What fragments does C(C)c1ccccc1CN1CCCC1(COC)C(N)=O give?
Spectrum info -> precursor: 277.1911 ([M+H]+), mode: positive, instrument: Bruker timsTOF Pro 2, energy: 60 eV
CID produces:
strong (>30%): 119.086 117.070 91.055
medium (5-30%): 115.055 104.062 103.055 93.070 77.039
weak (<5%): 102.047 79.054
Collision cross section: 163.4
